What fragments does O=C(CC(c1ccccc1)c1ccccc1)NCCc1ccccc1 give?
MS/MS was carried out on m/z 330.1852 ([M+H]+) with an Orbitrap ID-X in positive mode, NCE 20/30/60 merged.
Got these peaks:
+++ [over 30%] | 105.070 / 122.096 / 167.085 / 330.186
++ [5 to 30%] | 148.076 / 152.062 / 165.070 / 166.078
+ [up to 5%] | 79.054 / 103.054 / 130.065
